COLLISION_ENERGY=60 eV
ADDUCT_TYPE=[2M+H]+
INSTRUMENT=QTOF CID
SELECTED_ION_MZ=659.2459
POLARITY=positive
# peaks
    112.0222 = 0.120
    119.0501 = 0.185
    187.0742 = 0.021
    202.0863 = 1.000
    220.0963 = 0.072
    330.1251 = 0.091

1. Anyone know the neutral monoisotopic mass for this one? 329.1198
2. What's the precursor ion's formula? C34H39N6O4S2+
3. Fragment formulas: 202.0863 C12H12NO2+; 119.0501 C8H7O+; 112.0222 C5H6NS+
4. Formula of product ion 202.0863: C12H12NO2+
5. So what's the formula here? C17H19N3O2S
6. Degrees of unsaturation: 10
7. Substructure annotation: amide, lactam, benzene ring, thiazole
8. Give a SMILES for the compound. Cc1csc(CNC(=O)c2cccc(CN3CCCC3=O)c2)n1
